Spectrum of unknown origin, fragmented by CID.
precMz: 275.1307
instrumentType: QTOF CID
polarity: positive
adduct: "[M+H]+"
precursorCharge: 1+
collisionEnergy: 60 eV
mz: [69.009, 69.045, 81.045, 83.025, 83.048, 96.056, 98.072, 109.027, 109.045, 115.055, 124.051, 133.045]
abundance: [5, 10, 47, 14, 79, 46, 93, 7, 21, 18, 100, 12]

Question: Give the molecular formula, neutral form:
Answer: C14H15FN4O
Question: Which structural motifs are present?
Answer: urea, benzene ring, pyrazole, aryl fluoride
Question: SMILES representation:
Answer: Cn1nccc1NC(=O)NC1CC1c1ccc(F)cc1
